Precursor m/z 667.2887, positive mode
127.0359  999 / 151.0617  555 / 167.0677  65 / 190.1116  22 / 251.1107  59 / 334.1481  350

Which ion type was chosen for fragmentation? [2M+H]+
Proposed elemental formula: C16H17F2N5O
What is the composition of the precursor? C32H35F4N10O2+
Write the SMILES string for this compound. N1CCCn2nc(C(=O)N(Cc3ccc(F)cc3F)C3CC3)nc21
Instrument: Bruker timsTOF Pro 2
Which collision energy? 60 eV
CCS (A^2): 249.4
